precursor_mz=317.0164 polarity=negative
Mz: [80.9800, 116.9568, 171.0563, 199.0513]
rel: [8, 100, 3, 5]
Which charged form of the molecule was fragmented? [M-H]-
Formulas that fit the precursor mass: C15H11ClN2O2S (+2.2 ppm), C14H16Cl2O2S (-3.6 ppm), C7H6F4N4O6 (+4.2 ppm); 49 CHNOPSFCl formulas within 5 ppm
Which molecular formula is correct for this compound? C15H11ClN2O2S
Ring/double-bond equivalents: 11
Elucidated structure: O=C(NCc1cncc(-c2ccoc2)c1)c1ccc(Cl)s1
Which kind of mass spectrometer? Orbitrap ID-X
Collision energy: 30% (normalized)
